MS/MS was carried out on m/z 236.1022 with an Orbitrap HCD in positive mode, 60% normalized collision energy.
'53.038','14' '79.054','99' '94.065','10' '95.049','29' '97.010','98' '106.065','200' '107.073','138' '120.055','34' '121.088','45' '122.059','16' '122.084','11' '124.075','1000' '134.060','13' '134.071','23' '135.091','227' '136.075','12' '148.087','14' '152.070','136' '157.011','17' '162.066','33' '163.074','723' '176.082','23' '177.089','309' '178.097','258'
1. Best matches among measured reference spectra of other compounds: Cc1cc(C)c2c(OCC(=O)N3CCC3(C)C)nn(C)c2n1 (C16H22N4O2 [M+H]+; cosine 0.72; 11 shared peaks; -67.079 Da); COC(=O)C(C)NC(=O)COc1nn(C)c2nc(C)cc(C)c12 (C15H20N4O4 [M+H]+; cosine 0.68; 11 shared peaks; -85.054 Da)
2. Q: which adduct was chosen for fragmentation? [M+H]+
3. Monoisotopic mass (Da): 235.0957
4. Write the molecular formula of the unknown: C11H13N3O3
5. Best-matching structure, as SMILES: Cc1cc(C)c2c(OCC(=O)O)nn(C)c2n1
